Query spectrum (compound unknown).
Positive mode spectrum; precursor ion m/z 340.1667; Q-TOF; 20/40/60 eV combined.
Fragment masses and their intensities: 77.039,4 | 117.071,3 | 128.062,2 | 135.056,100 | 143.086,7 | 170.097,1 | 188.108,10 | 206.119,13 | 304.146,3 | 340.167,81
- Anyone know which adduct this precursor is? [M+H]+
- What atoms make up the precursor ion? C19H22N3O3+
- Label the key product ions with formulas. 206.119 C12H16NO2+; 188.108 C12H14NO+; 135.056 C7H7N2O+
- Structurally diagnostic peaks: 77.039 = phenyl
- So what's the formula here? C19H21N3O3
- How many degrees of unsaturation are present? 11
- Predicted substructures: carboxylic acid; amide; benzene ring; piperidine; pyrazole
- Canonical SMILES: O=C(O)c1ccccc1C1CCN(C(=O)c2n[nH]c3c2CCC3)CC1
- Name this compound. 2-(1-{1H,4H,5H,6H-cyclopenta[c]pyrazole-3-carbonyl}piperidin-4-yl)benzoic acid
